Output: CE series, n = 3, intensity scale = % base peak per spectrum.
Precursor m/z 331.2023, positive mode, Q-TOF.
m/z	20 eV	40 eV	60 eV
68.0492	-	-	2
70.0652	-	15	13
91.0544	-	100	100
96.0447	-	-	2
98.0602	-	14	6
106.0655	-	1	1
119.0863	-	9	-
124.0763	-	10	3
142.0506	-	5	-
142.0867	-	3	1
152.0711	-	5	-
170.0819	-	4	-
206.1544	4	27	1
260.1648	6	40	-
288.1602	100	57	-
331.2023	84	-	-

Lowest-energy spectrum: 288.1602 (C17H22NO3+) on top. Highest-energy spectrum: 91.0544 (C7H7+) on top.
Ion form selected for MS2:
[M+H]+
Which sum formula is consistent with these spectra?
C19H26N2O3
Candidate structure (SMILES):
CN1CC(C(=O)N2CCC(OCCCc3ccccc3)C2)CC1=O
